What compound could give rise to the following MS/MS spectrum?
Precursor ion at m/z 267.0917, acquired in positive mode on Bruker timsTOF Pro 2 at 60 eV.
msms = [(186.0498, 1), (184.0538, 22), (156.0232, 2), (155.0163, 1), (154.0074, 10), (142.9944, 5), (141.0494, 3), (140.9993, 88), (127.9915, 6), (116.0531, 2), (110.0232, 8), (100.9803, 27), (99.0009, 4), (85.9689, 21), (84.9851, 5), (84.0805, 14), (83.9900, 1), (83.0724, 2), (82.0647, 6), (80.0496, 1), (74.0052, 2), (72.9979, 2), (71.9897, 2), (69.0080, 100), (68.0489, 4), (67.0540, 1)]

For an [M+H]+ ion, the uncharged species has mass 267.0917 - 1.0073 = 266.0844 Da.
Candidates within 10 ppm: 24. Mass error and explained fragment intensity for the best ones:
C8H15FN4O3S -1.8 ppm, 97%
C11H14N4O2S +2.5 ppm, 100%
C9H19N2O3PS -3.7 ppm, 99%
Highest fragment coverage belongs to C11H14N4O2S, which deviates by +2.5 ppm and has RDBE 7.
Given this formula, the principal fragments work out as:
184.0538 C7H10N3OS+, loss of C4H5NO
154.0074 C5H4N3OS+, loss of C6H11NO
127.9915 C3H2N3OS+, loss of C8H13NO
110.0232 C5H4NO2+, loss of C6H11N3S
84.9851 C2HN2S+, loss of C9H14N2O2
Observed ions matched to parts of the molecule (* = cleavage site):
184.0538 *C(=O)Nc1nnc(CCCC)s1
154.0074 *CCc1nnc(NC(*)=O)s1
127.9915 *C(=O)Nc1nnc(*)s1
110.0232 *C(=O)c1cc(C)on1
Output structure CCCCc1nnc(NC(=O)c2cc(C)on2)s1, formula C11H14N4O2S.
